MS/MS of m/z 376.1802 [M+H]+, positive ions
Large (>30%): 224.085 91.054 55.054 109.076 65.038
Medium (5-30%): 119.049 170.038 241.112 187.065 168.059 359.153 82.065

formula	C18H25N5O2S
fragments	224.085 C10H14N3OS+; 91.054 C7H7+; 55.054 C4H7+
smiles	CCn1c(SCC(N)=O)nnc1C(NC(=O)c1cccc(C)c1)C(C)C
instrument	Orbitrap ID-X, MSn scans merged into one pseudo-MS2
collision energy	NCE 20/30/40/60 merged
